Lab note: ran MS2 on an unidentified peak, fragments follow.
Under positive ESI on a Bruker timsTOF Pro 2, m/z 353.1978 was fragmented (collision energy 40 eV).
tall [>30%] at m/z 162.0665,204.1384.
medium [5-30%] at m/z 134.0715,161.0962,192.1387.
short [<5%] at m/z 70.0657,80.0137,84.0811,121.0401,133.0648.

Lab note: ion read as [M+H]+, so M = 353.1978 - 1.0073 = 352.1905 Da.
Mass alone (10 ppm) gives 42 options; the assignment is C20H24N4O2, error +1.7 ppm, RDBE 11.
Main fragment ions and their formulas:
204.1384 C13H18NO+, loss of C7H7N3O
192.1387 C12H18NO+, loss of C8H7N3O
162.0665 C8H8N3O+, loss of C12H17NO
161.0962 C11H13O+, loss of C9H12N4O
134.0715 C7H8N3+, loss of C13H17NO2
Matched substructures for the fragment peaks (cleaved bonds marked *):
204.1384 *CN1CCC(c2cccc(OC)c2)CC1
192.1387 *N1CCC(c2cccc(OC)c2)CC1
162.0665 *Cc1nc2ccc(OC)nc2[nH]1
134.0715 *Cc1nc2ccc(*)nc2[nH]1
Output: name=1-({5-methoxy-3H-imidazo[4,5-b]pyridin-2-yl}methyl)-4-(3-methoxyphenyl)piperidine; formula=C20H24N4O2; smiles=c1(C2CCN(Cc3nc4ccc(OC)nc4[nH]3)CC2)cccc(OC)c1
